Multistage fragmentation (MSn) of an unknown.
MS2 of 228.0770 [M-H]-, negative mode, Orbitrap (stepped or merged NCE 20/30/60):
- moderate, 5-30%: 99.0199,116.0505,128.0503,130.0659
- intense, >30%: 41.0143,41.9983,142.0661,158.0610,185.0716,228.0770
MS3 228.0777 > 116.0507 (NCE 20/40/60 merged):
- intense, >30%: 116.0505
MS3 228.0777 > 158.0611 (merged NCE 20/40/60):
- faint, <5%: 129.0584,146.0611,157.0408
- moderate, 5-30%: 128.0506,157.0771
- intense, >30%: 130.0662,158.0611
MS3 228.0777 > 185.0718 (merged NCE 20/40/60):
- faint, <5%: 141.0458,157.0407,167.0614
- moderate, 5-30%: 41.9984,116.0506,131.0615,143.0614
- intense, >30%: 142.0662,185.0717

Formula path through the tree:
C12H10N3O2- -(C4H4N2O2)-> C8H6N-
C12H10N3O2- -(C2H2N2O)-> C10H8NO-
C12H10N3O2- -(CHNO)-> C11H9N2O-
1. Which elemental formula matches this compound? C12H11N3O2
2. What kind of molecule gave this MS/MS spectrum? Indoles
3. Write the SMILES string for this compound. NC1=NC(=O)C(Cc2c[nH]c3ccccc23)O1
4. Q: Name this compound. (5R)-2-imino-5-(1H-indol-3-ylmethyl)-5H-1,3-oxazol-4-ol
